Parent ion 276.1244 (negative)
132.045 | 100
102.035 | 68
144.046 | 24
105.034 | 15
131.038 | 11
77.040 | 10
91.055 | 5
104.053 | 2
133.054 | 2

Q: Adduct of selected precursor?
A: [M-H]-
Q: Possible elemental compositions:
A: C15H19NO4 (+1.0 ppm), C8H19N7O2S (-1.5 ppm), C13H21F2NOS (+1.7 ppm), C10H20ClN5O2 (+4.1 ppm); 15 CHNOPSFCl formulas within 10 ppm
Q: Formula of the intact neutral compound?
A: C15H19NO4
Q: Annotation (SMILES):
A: COCc1ccccc1C(=O)N1CCCC(C(=O)O)C1
Q: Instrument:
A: Bruker timsTOF Pro 2
Q: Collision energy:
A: 60 eV
Q: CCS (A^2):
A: 165.4
